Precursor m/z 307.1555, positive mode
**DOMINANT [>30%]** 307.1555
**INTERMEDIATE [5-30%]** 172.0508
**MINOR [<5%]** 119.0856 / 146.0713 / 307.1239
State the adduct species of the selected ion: [M+H]+
Which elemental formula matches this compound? C18H18N4O
Annotate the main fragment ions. 172.0508 C9H6N3O+
Propose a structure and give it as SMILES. Cc1cc(C)c(NC(=O)c2ccc(-n3cccn3)nc2)c(C)c1
Instrument: Orbitrap ID-X
Which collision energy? NCE 20
